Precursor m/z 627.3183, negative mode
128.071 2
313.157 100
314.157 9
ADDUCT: [2M-H]-
FORMULA: C18H22N2O3
PRECURSOR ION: C36H43N4O6-
FRAGMENTS: 313.157 C18H21N2O3-
NAME: 3-methyl-1-[3-(7-methyl-1H-indol-3-yl)propanoyl]pyrrolidine-3-carboxylic acid
SMILES: Cc1cccc2c(CCC(=O)N3CCC(C)(C(=O)O)C3)c[nH]c12
INSTRUMENT: Bruker timsTOF Pro 2
COLLISION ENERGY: 40 eV
CCS: 242.2
